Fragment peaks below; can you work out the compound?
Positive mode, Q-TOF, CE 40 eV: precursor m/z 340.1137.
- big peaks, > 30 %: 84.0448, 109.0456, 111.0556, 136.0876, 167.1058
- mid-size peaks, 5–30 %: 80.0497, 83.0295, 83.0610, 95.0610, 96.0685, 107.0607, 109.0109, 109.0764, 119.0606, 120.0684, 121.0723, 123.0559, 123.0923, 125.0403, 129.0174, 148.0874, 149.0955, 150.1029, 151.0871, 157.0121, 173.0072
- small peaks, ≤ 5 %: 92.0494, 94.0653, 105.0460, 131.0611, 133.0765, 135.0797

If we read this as [M+H]+, the neutral should be 340.1137 - 1.0073 = 339.1064 Da.
Tolerance 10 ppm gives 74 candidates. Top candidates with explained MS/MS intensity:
C12H19F2N3O4S 0.0 ppm, 100%
C10H13F4N7O2 -0.8 ppm, 100%
C11H17F3N5O2P -2.3 ppm, 100%
C15H18FN3O3S +3.3 ppm, 100%
C13H15F2N7S -4.0 ppm, 97%
Coverage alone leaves C15H18FN3O3S and C10H13F4N7O2 tied. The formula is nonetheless C15H18FN3O3S (+3.3 ppm, RDBE 8).
Major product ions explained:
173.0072 C7H6FO2S+, loss of C8H13N3O
148.0874 C8H10N3+, loss of C7H9FO3S
129.0174 C6H6FS+, loss of C9H13N3O3
119.0606 C7H7N2+, loss of C8H12FNO3S
111.0556 C5H7N2O+, loss of C10H12FNO2S
109.0456 C7H6F+, loss of C8H13N3O3S; fluorobenzyl
109.0109 C6H5S+, loss of C9H14FN3O3
107.0607 C6H7N2+, loss of C9H12FNO3S
84.0448 C4H6NO+, loss of C11H13FN2O2S
Structural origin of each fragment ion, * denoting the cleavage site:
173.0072 *S(=O)(=O)c1cccc(C)c1F
111.0556 *OC(*)c1cnn(C)c1
109.0456 *c1cccc(C)c1F
84.0448 *NC1CCOC1*
Hit: 2-fluoro-3-methyl-N-[(2R,3S)-2-(1-methyl-1H-pyrazol-4-yl)oxolan-3-yl]benzene-1-sulfonamide, C15H18FN3O3S, Cc1cccc(S(=O)(=O)NC2CCOC2c2cnn(C)c2)c1F
